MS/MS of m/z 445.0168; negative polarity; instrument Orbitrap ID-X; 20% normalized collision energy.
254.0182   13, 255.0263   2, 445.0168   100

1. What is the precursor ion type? [M-H]-
2. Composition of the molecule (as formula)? C17H16F2N2O4S3
3. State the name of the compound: 1-(3,5-DIFLUOROPHENYL)-N-[2-(PROPANE-1-SULFONYL)-1,3-BENZOTHIAZOL-6-YL]METHANESULFONAMIDE
4. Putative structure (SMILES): CCCS(=O)(=O)c1nc2ccc(NS(=O)(=O)Cc3cc(F)cc(F)c3)cc2s1
